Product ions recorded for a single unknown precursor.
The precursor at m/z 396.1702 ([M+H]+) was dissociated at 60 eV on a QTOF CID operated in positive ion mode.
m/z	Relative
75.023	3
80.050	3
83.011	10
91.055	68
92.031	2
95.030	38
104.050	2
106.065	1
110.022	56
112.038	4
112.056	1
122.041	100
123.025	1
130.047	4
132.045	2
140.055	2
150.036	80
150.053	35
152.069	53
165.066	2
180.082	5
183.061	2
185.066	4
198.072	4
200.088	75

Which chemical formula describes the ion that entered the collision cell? C20H22F4N3O+
For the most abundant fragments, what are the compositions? 152.069 C6H9F3N+; 150.036 C8H5FNO+; 110.022 C3H3F3N+
What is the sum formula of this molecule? C20H21F4N3O
Name: N-(4-fluorophenyl)-2-phenyl-2-{[1-(2,2,2-trifluoroethyl)pyrrolidin-3-yl]amino}acetamide
Structure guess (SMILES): O=C(Nc1ccc(F)cc1)C(NC1CCN(CC(F)(F)F)C1)c1ccccc1
